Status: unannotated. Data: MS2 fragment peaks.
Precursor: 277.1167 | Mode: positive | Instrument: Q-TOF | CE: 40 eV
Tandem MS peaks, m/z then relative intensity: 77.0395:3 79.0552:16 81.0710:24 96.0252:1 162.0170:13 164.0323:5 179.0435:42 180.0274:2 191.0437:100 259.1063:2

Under [M+H]+, neutral M equals 277.1167 - 1.0073 = 276.1094 Da.
Formula: C12H15F3N2O2, +3.1 ppm, RDBE 5 (one of 22 candidates at 10 ppm).
Given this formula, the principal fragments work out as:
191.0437 C7H6F3N2O+, loss of C5H10O
179.0435 C6H6F3N2O+, loss of C6H10O
164.0323 C6H5F3NO+, loss of C6H11NO
162.0170 C6H3F3NO+, loss of C6H13NO
81.0710 C6H9+, loss of C6H7F3N2O2
Portions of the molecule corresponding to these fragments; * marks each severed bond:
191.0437 *CNc1ccc(OC(F)(F)F)cn1
179.0435 *Nc1ccc(OC(F)(F)F)cn1
164.0323 *c1ccc(OC(F)(F)F)cn1
162.0170 *c1ccc(OC(F)(F)F)cn1
Best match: 3-({[5-(trifluoromethoxy)pyridin-2-yl]amino}methyl)cyclopentan-1-ol (C12H15F3N2O2), SMILES OC1CCC(CNc2ccc(OC(F)(F)F)cn2)C1
